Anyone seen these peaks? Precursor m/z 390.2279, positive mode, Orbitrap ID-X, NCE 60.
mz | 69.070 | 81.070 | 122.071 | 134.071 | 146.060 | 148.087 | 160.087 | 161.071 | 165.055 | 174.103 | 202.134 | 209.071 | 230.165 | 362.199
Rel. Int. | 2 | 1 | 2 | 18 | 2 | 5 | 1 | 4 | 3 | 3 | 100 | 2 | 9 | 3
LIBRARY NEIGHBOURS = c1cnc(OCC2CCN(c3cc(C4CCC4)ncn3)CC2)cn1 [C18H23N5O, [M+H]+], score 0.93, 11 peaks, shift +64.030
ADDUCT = [M+H]+
CANDIDATE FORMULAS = C15H28F5N5O (-2.0 ppm), C23H27N5O (-2.4 ppm), C16H32N5O4P (+3.7 ppm), C20H36FNOS2 (-4.1 ppm); 24 CHNOPSFCl formulas within 5 ppm
FORMULA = C23H27N5O
SMILES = Cc1nc2ccccc2c(=O)n1CC1CCN(c2cc(C3CCC3)ncn2)CC1
